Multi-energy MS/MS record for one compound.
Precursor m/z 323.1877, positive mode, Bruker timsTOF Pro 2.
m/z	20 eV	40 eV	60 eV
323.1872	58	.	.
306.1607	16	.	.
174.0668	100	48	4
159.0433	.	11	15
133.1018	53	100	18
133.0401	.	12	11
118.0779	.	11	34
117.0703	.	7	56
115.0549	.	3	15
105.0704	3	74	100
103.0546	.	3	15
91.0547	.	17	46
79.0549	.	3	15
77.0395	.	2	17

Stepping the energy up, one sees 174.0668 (C9H8N3O+) lose its lead to 105.0704 (C8H9+).
Precursor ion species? [M+H]+
Fragment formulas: 306.1607 C19H20N3O+, 174.0668 C9H8N3O+, 159.0433 C8H5N3O+, 133.1018 C10H13+, 118.0779 C9H10+, 117.0703 C9H9+, 115.0549 C9H7+, 105.0704 C8H9+
What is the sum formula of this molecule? C19H22N4O
Propose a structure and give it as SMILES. CC(C)c1ccc(CNC(=O)c2c[nH]cc2-c2cnn(C)c2)cc1
